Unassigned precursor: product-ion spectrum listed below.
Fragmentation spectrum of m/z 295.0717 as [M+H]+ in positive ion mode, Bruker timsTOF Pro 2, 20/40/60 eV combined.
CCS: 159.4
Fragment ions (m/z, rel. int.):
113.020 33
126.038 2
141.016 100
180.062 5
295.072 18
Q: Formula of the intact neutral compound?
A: C14H12F2N2OS
Q: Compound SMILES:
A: Cc1csc(N(C(=O)c2cc(F)ccc2F)C2CC2)n1
